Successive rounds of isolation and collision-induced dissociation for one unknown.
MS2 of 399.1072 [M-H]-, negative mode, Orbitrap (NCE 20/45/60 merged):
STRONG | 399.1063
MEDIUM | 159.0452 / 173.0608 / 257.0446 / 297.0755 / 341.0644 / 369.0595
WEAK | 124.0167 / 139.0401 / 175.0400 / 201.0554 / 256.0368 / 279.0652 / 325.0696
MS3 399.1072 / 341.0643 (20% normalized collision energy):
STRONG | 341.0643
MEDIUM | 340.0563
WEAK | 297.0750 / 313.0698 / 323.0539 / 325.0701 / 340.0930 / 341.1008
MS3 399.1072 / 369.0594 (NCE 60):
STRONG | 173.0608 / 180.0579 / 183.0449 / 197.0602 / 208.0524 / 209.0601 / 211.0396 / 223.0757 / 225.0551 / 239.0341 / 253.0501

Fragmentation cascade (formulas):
C21H19O8-, minus C3H6O gives C18H13O7-
C21H19O8-, minus C2H6 gives C19H13O8-
1. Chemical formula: C21H20O8
2. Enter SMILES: O1CC2Cc3c(cc4c(c3O)OCO4)C(c3cc(OC)c(O)c(OC)c3)C2C1=O
3. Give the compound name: 4-hydroxy-9-(4-hydroxy-3,5-dimethoxy-phenyl)-5a,6,8a,9-tetrahydro-5H-isobenzofuro[6,5-f][1,3]benzodioxol-8-one
